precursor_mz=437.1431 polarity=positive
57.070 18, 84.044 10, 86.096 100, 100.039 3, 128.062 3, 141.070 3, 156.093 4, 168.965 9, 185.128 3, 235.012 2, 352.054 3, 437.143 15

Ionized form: [M+H]+. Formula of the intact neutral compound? C21H29BrN2O3. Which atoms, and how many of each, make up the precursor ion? C21H30BrN2O3+. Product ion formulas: 352.054 C16H19BrNO3+; 168.965 C7H6Br+; 156.093 C12H12+; 141.070 C11H9+; 100.039 C4H6NO2+; 86.096 C5H12N+; 84.044 C4H6NO+; 57.070 C4H9+. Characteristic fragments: 57.070 = butyl cation. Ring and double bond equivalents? 8. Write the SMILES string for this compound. CC(C)CN1CC(C(=O)NCC2(c3ccc(Br)cc3)CCOCC2)CC1=O. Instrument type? Orbitrap ID-X, MSn scans merged into one pseudo-MS2. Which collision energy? stepped or merged NCE 20/30/40/60.
